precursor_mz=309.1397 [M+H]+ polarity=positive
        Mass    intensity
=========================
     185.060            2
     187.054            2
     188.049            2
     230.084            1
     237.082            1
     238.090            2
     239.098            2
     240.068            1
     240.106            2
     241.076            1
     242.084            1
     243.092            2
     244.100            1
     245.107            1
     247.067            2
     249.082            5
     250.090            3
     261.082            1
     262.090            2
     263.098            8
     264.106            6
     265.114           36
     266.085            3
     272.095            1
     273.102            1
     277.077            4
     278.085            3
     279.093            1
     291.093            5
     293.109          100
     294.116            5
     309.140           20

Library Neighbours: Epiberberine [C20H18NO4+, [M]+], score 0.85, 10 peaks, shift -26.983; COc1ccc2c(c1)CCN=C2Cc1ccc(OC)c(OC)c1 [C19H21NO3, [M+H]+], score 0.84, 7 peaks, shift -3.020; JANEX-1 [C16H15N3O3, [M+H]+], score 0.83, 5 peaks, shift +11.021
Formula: C19H17FN2O
Fragments: 294.116 C18H15FN2O+; 293.109 C18H14FN2O+; 265.114 C17H14FN2+; 264.106 C17H13FN2+; 263.098 C17H12FN2+; 250.090 C16H11FN2+; 249.082 C16H10FN2+
Neutral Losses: CH3 (a methyl radical) to 294.116
Smiles: COc1cccc(N2CCc3c(C)nc4c(F)cccc4c32)c1
Instrument: Orbitrap ID-X, MSn scans merged into one pseudo-MS2
Collision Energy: NCE 20/40/60 merged
